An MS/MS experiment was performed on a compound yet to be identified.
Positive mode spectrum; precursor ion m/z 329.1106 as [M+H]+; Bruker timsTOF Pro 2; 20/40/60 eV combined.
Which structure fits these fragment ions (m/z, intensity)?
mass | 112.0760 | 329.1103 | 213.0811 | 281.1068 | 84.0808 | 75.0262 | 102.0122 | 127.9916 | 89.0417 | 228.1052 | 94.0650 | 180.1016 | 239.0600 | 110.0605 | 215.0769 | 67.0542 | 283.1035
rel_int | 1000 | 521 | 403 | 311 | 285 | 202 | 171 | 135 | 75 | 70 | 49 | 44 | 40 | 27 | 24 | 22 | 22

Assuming [M+H]+, what neutral mass results? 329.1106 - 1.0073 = 328.1033 Da.
Formula: C13H20N4O2S2, +1.7 ppm, RDBE 6 (one of 71 candidates at 10 ppm).
Fragment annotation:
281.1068 C12H17N4O2S+, loss of methanethiol (CH4S)
213.0811 C8H13N4OS+, loss of C5H8OS
127.9916 C3H2N3OS+, loss of C10H19NOS
112.0760 C6H10NO+, loss of C7H11N3OS2
102.0122 C2H4N3S+, loss of C11H17NO2S
84.0808 C5H10N+, loss of C8H11N3O2S2; tetrahydropyridinium (piperidine type)
75.0262 C3H7S+, loss of C10H14N4O2S
Confirmed: s1cnnc1NC(=O)C1CCN(C(=O)CC(C)SC)CC1 (C13H20N4O2S2).
